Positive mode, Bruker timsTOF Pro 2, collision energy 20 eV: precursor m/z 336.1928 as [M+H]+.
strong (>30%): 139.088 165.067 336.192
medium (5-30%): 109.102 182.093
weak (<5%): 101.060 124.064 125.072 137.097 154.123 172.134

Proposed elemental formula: C17H25N3O4
Tentative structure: COc1ncc(C)cc1NC(=O)NC(C)C1CC(C(=O)O)C1(C)C
